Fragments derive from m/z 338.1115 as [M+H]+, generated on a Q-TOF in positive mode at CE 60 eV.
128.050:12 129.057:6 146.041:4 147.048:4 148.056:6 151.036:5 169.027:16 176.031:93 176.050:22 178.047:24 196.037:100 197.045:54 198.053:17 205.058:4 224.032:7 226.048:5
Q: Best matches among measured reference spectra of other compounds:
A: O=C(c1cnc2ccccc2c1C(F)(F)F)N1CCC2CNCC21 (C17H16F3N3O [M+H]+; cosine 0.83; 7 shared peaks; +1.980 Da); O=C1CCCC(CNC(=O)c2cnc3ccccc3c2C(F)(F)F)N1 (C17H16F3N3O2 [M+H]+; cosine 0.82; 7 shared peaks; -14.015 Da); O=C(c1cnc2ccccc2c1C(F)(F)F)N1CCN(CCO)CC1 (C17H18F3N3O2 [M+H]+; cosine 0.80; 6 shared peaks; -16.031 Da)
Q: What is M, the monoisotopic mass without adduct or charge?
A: 337.1038
Q: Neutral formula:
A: C16H14F3N3O2
Q: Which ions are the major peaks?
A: 224.032 C11H5F3NO+, 198.053 C10H7F3N+, 197.045 C10H6F3N+, 196.037 C10H5F3N+, 129.057 C9H7N+
Q: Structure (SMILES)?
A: O=C(CNC(=O)c1cnc2ccccc2c1C(F)(F)F)NC1CC1
